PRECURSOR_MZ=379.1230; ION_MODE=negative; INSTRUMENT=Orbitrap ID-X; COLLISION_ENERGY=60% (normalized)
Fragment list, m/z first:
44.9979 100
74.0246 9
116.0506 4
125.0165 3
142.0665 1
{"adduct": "[M+HCOO]-", "formula": "C18H20ClFN2O", "smiles": "CN(C)C(CNC(=O)Cc1ccc(Cl)cc1)c1ccc(F)cc1"}
